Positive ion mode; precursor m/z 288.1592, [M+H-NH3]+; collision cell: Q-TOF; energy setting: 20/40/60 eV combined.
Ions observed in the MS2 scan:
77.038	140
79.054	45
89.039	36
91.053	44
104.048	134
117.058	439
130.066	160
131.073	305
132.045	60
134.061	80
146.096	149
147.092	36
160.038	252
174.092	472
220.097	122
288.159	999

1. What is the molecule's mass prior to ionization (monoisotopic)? 304.1787
2. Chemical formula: C17H24N2O3
3. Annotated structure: CCC(OC1CCCC1)C(=O)Nc1cc(C(N)=O)ccc1C
4. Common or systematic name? 3-[2-(cyclopentyloxy)butanamido]-4-methylbenzamide
